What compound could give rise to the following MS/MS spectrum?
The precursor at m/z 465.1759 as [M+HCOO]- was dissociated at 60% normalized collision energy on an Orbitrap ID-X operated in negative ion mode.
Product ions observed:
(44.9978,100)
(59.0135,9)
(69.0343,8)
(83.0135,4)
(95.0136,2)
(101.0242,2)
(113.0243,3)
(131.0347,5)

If [M+HCOO]- is correct, the neutral compound is 465.1759 - 44.9982 = 420.1777 Da.
Against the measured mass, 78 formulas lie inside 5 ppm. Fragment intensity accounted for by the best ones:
C17H29ClN4O6 +0.3 ppm, 100%
C19H20N10O2 +1.5 ppm, 100%
C22H28O8 -1.7 ppm, 100%
Equal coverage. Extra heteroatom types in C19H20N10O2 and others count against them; C22H28O8 stands (-1.7 ppm, RDBE 9).
Breaking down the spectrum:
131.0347 C5H7O4-, loss of C18H22O6
83.0135 C4H3O2-, loss of C19H26O8
69.0343 C4H5O-, loss of C19H24O9
59.0135 C2H3O2-, loss of C21H26O8; acetate or sugar cross-ring ion
44.9978 CHO2-, loss of C22H28O8
What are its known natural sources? Schkuhria pinnata, Eupatorium cannabinum and others
The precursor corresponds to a C22H28O8 species with structure O(C(C)=O)C1CC=C(C)CC(OC(=O)C(=CCO)CO)C2C(=C)C(=O)OC2C=C1C.
Note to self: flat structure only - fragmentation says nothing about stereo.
